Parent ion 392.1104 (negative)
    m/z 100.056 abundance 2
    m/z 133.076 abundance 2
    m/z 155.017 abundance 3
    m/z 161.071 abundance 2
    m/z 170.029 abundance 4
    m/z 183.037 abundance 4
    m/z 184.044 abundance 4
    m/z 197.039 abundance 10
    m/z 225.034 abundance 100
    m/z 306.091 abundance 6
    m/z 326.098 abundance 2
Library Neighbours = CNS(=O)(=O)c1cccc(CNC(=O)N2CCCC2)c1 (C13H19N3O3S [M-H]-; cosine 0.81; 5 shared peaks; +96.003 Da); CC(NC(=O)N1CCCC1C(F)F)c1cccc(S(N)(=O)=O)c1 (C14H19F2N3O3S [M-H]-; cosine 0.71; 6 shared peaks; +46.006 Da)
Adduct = [M+HCOO]-
Neutral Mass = 347.1115
Formula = C14H19F2N3O3S
Fragments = 225.034 C9H9N2O3S-, 197.039 C8H9N2O2S-
Smiles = CNS(=O)(=O)c1cccc(CNC(=O)N2CCCC2C(F)F)c1
Name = (2S)-2-(difluoromethyl)-N-{[3-(methylsulfamoyl)phenyl]methyl}pyrrolidine-1-carboxamide
Instrument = Bruker timsTOF Pro 2
Collision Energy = 40 eV
Ccs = 193.7
